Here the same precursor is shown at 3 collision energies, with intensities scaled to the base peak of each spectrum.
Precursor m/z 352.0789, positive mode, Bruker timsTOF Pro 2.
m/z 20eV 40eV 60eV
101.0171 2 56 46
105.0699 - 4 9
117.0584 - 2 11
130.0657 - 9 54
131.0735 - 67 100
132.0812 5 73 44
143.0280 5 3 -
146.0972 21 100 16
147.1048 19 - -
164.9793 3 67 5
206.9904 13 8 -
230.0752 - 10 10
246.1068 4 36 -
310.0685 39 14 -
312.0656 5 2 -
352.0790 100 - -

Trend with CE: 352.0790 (C15H18N3O3S2+) dominant early, 131.0735 (C9H9N+) dominant late.
Adduct	[M+H]+
Fragments	310.0685 C13H16N3O2S2+; 164.9793 C3H5N2O2S2+; 147.1048 C10H13N+; 146.0972 C10H12N+; 132.0812 C9H10N+; 131.0735 C9H9N+; 130.0657 C9H8N+; 101.0171 C3H5N2S+
Formula	C15H17N3O3S2
Name	N-{5-[(2,2-dimethyl-2,3-dihydro-1H-indol-1-yl)sulfonyl]-1,3-thiazol-2-yl}acetamide
Smiles	CC(=O)Nc1ncc(S(=O)(=O)N2c3ccccc3CC2(C)C)s1
